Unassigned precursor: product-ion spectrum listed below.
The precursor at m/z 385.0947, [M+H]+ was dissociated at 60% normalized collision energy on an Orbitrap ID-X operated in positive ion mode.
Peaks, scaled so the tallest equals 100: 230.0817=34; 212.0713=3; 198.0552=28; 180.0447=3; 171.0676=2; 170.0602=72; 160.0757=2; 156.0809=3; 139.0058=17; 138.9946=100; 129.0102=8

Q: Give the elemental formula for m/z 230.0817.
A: C13H12NO3+
Q: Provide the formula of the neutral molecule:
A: C20H17ClN2O4
Q: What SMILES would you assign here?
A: COC(=O)C(Cc1cc(=O)[nH]c2ccccc12)NC(=O)c1ccc(Cl)cc1
Q: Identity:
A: Rebamipide methyl ester
